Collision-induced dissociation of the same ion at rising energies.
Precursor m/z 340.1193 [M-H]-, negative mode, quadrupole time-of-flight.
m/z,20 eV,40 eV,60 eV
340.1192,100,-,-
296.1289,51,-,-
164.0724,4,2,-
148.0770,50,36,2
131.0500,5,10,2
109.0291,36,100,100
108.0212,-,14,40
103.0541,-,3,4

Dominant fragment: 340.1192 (C19H18NO5-) at low energy, 109.0291 (C6H5O2-) at high energy.
1. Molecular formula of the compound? C19H19NO5
2. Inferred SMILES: O=C(CCc1ccccc1C(=O)O)NCC1COc2ccccc2O1
